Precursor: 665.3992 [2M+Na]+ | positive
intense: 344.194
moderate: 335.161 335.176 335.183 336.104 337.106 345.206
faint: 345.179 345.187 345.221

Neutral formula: C17H27N3O3
Instrument: Bruker timsTOF Pro 2
CE: 20 eV
Collision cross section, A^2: 262.5
